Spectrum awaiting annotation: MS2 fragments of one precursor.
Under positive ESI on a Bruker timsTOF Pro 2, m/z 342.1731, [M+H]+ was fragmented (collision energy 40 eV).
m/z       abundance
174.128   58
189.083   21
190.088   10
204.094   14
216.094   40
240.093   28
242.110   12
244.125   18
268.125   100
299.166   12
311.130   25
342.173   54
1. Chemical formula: C18H20FN5O
2. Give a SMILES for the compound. Cc1cc(-c2cccc(F)c2)nnc1N1CCC2C(C1)NC(=O)N2C
